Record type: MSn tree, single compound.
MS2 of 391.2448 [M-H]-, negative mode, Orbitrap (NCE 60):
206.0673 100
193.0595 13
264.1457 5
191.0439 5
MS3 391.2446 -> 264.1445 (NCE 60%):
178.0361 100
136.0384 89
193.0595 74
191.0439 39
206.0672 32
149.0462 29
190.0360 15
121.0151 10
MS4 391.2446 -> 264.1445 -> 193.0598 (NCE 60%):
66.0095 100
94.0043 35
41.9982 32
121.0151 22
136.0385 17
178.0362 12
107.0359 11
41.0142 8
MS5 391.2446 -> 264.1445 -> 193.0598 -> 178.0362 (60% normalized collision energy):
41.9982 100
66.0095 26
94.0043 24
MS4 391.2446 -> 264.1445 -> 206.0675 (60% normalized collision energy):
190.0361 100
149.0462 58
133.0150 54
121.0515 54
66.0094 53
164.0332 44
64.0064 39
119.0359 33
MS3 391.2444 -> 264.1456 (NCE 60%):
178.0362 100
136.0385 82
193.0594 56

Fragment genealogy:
C19H31N6O3- -(C7H13NO)-> C12H18N5O2-
{"formula": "C19H32N6O3", "smiles": "CC(C)CCNC(=O)Cn1c(NCCC(C)C)nc2c1c(=O)n(C)c(=O)n2C"}
